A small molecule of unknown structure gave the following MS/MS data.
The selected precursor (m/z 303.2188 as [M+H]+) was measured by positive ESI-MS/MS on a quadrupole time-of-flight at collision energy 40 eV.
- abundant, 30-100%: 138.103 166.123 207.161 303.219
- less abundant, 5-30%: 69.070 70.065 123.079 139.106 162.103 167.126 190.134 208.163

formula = C17H26N4O
groups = amide; aniline nitrogen; pyrrolidine; pyrimidine
smiles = CC(C)c1nccc(NC2CCN(C(=O)C3CCCC3)C2)n1
